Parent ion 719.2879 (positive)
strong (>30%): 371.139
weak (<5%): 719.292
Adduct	[2M+Na]+
Neutral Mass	348.1485
Formula	C18H21FN2O4
Instrument	Bruker timsTOF Pro 2
Collision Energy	20 eV
Ccs	254.2
